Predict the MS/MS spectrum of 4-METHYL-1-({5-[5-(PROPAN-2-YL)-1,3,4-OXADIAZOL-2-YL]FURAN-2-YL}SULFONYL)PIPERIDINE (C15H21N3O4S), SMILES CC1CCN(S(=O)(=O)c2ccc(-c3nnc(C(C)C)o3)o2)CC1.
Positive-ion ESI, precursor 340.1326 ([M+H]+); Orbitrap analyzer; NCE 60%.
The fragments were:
98.096 999
94.028 387
84.080 292
56.049 243
95.012 221
136.112 198
179.081 192
55.054 129
44.049 97
164.107 97
70.065 94
99.104 78
43.054 63
146.063 60
42.034 55
123.044 54
41.038 52
150.079 48
165.066 47
